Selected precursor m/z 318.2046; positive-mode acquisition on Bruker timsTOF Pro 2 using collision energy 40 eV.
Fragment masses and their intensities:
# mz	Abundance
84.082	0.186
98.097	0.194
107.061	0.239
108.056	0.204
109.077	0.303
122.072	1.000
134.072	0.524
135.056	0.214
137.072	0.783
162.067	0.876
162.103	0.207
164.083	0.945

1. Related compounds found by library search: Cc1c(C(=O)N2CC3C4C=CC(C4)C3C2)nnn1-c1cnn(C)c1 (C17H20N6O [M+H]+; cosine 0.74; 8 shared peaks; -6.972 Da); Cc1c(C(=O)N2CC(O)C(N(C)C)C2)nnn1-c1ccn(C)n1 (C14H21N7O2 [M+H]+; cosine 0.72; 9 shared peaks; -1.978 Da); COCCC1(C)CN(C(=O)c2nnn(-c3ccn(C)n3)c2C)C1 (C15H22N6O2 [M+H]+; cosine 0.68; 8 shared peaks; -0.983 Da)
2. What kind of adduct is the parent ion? [M+H]+
3. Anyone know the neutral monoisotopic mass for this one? 317.1964
4. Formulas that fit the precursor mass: C15H23N7O (+2.9 ppm), C9H25F2N7O3 (-4.3 ppm), C17H29F2NS (-4.9 ppm), C20H25F2N (+5.7 ppm), C12H27N7OS (-7.7 ppm); 16 CHNOPSFCl formulas within 10 ppm
5. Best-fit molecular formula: C15H23N7O
6. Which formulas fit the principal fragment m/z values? 164.083 C8H10N3O+; 162.067 C8H8N3O+; 137.072 C7H9N2O+
7. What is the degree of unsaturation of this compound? 8
8. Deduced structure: CCN1CCN(C(=O)c2nnn(-c3cnn(C)c3)c2C)C(C)C1
9. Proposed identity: 4-ethyl-2-methyl-1-[5-methyl-1-(1-methyl-1H-pyrazol-4-yl)-1H-1,2,3-triazole-4-carbonyl]piperazine
